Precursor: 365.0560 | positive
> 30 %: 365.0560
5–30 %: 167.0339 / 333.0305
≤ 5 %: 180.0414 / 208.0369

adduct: [M+Na]+
neutral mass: 342.0674
formula: C17H14N2O4S
precursor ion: C17H14N2NaO4S+
smiles: COC(=O)c1sccc1NC(=O)COc1cccc2cccnc12
instrument: Orbitrap ID-X
collision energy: stepped or merged NCE 20/30/60
